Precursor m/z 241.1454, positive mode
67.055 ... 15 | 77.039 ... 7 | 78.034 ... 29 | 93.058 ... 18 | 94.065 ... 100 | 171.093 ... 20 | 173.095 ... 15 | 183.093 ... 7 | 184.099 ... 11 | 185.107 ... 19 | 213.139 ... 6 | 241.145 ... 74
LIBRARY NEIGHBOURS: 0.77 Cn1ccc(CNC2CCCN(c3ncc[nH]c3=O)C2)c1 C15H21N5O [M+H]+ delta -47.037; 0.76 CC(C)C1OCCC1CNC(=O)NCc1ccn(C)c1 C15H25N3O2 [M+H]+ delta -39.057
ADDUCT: [M+H-H2O]+
NEUTRAL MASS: 258.1481
FORMULA: C14H18N4O
RDBE: 8
SMILES: O=C(NCCn1cccc1)c1[nH]nc2c1CCCC2
INSTRUMENT: Bruker timsTOF Pro 2
COLLISION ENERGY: 40 eV
CCS: 153.8
